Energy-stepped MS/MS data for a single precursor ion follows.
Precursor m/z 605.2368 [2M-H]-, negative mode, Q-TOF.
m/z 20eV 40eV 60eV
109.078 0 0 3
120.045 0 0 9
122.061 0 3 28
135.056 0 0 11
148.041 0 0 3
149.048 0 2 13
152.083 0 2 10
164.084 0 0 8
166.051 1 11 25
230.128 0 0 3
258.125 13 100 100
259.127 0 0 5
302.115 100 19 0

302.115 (C15H16N3O4-) dominates at low energy and 258.125 (C14H16N3O2-) at high energy.
1. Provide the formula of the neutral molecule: C15H17N3O4
2. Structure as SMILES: CCn1cc(CC(=O)N2CCc3occc3C2C(=O)O)cn1
3. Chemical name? 5-[2-(1-ethyl-1H-pyrazol-4-yl)acetyl]-4H,5H,6H,7H-furo[3,2-c]pyridine-4-carboxylic acid
